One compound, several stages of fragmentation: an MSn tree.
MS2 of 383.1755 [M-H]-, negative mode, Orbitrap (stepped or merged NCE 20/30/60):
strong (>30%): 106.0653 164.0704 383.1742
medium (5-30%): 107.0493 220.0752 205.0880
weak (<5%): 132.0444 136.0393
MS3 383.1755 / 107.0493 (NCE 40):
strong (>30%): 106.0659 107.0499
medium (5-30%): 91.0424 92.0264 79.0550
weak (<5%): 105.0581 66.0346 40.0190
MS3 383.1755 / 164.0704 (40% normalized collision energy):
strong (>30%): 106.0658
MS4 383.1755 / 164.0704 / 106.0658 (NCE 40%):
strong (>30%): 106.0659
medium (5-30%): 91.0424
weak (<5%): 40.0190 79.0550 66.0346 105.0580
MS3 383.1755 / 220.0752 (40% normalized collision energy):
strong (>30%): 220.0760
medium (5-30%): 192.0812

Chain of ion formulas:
C25H23N2O2-, minus C18H16N2O gives C7H7O-
FORMULA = C25H24N2O2
SMILES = Cc1cccc(OCC(=O)NCC(c2ccccc2)c2c[nH]c3ccccc23)c1
